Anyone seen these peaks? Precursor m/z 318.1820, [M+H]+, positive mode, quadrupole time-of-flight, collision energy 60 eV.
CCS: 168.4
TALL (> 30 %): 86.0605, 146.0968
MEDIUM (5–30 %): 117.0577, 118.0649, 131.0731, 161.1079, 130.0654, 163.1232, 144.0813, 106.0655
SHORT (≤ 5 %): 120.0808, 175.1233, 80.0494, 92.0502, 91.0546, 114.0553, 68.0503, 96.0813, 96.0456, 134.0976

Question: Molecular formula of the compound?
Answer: C17H23N3O3
Question: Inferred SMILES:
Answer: CC(=O)N1CCOC(C(=O)N2CCC(c3ccccn3)CC2)C1
